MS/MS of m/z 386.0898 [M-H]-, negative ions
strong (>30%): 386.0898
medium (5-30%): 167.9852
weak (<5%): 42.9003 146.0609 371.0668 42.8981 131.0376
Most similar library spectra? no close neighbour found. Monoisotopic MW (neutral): 387.0986. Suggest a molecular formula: C19H18ClN3O4. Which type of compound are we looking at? Pyrazoles. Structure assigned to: 5-(5-chloro-2,4-dihydroxyphenyl)-N-ethyl-4-(4-methoxyphenyl)-1H-pyrazole-3-carboxamide. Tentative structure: CCNC(=O)c1[nH]nc(-c2cc(Cl)c(O)cc2O)c1-c1ccc(OC)cc1. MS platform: Orbitrap ID-X. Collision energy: NCE 20%.
